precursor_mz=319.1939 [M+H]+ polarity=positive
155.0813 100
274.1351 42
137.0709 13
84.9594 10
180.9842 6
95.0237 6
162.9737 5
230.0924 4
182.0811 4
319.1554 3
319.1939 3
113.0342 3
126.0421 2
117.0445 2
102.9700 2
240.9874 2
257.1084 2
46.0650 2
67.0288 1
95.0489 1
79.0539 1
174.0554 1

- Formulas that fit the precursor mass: C14H24F2N4O2 (-0.3 ppm), C19H27ClN2 (+1.1 ppm), C15H28FN2O2P (-1.9 ppm), C16H28ClFN2O (-2.5 ppm), C17H23FN4O (+3.2 ppm); 11 CHNOPSFCl formulas within 5 ppm
- What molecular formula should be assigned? C17H23FN4O
- Which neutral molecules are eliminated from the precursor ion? C2H7N (dimethylamine or ethylamine) to 274.1351
- Structure, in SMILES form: N(CC(c1cccc(F)c1)N(C)C)C(=O)c1cc(CCC)[nH]n1
- Instrument: Orbitrap ID-X
- Energy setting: stepped or merged NCE 20/30/60
